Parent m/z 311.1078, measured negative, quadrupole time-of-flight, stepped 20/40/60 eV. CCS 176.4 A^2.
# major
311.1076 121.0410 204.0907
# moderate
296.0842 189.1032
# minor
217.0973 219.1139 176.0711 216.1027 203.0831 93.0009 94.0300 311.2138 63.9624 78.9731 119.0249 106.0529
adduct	[M-H]-
formula	C14H20N2O4S
smiles	C1(C(=O)Nc2ccc(NS(=O)(=O)CC)c(OC)c2)CC1C
